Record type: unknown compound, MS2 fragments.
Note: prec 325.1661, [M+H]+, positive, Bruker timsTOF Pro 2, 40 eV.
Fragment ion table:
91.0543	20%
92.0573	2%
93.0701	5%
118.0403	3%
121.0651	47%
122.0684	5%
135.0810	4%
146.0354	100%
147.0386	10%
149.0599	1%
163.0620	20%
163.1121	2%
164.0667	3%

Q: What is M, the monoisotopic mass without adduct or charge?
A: 324.1586
Q: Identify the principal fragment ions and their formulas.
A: 163.0620 C7H7N4O+; 146.0354 C7H4N3O+; 121.0651 C8H9O+
Q: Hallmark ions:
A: 91.0543 = benzyl/tropylium
Q: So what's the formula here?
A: C18H20N4O2
Q: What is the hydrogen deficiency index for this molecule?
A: 11
Q: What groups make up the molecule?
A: amide, methoxy, benzene ring, imidazole, pyrimidine
Q: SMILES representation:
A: COc1ccccc1CC(C)(C)NC(=O)c1cn2cccnc2n1
